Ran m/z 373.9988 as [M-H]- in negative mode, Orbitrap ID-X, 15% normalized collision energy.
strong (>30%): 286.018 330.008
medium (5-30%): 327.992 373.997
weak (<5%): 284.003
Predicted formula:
C18H11Cl2NO4
SMILES:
O=C(O)C(=Cc1c(C(=O)O)[nH]c2cc(Cl)cc(Cl)c12)c1ccccc1
